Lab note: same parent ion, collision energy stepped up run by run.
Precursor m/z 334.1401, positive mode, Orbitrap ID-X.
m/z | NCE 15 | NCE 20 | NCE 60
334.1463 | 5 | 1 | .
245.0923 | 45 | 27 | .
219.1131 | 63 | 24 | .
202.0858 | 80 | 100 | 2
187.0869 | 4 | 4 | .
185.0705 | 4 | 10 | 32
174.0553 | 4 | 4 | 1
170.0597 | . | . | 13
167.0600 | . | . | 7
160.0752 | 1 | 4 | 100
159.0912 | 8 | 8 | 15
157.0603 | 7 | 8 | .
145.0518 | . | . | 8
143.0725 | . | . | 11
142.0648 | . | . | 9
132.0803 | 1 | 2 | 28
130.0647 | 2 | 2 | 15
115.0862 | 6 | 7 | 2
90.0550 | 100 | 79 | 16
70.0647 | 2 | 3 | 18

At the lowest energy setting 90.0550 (C3H8NO2+) is the base peak; at the highest, 160.0752 (C10H10NO+) is.
Question: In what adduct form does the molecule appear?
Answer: [M+H]+
Question: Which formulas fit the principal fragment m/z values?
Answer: 245.0923 C13H13N2O3+, 219.1131 C12H15N2O2+, 202.0858 C12H12NO2+, 185.0705 C11H9N2O+, 170.0597 C11H8NO+, 160.0752 C10H10NO+, 159.0912 C10H11N2+, 143.0725 C10H9N+
Question: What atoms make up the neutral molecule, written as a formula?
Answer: C16H19N3O5
Question: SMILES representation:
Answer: c1[nH]c2ccccc2c1CC(NC(=O)NCC(=O)OC)C(=O)OC
